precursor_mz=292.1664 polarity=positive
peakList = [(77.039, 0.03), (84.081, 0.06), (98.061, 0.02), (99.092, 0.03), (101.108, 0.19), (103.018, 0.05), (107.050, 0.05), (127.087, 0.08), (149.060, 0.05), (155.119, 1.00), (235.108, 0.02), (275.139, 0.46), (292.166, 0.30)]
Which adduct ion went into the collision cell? [M+H]+. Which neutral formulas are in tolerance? C12H22FN3O4 (-1.1 ppm), C15H21N3O3 (+2.9 ppm), C10H21F4N3O2 (+7.3 ppm), C8H18FN9O2 (+8.2 ppm), C12H25N3O3S (-8.7 ppm); 15 CHNOPSFCl formulas within 10 ppm. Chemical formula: C15H21N3O3. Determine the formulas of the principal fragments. 275.139 C15H19N2O3+; 155.119 C8H15N2O+; 127.087 C6H11N2O+; 101.108 C5H13N2+; 84.081 C5H10N+. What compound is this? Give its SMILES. CC1CN(C(=O)CCOc2ccc(C(N)=O)cc2)CCN1. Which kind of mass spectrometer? Bruker timsTOF Pro 2. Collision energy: 20/40/60 eV combined. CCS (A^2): 158.9.
